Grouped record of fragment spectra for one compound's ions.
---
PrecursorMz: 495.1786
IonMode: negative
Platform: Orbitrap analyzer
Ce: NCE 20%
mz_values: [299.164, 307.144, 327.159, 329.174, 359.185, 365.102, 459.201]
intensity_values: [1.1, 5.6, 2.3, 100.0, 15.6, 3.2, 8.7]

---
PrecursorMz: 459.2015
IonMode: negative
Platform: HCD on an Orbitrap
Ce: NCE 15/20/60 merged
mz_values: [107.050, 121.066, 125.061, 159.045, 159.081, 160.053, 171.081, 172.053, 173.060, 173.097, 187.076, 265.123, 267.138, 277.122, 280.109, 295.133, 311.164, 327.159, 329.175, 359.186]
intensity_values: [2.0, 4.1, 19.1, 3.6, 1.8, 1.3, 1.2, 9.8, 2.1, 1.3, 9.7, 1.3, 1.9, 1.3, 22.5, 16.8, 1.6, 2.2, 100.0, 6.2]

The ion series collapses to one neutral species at 460.2092 from 495.1786 as [M+Cl]-, 460.2088 from 459.2015 as [M-H]-.
Formula: C25H32O8
Fragments: from the [M-H]- precursor, 329.175 C20H25O4-, 295.133 C19H19O3-, 280.109 C18H16O3-, 172.053 C11H8O2-, 125.061 C7H9O2-
Class: Pregnane steroids
Smiles: CC12C=CC(=O)C=C1CCC1C2C(O)CC2(C)C1CCC2(O)C(=O)COC(=O)CCC(=O)O
Name: Prednisolone hemisuccinate
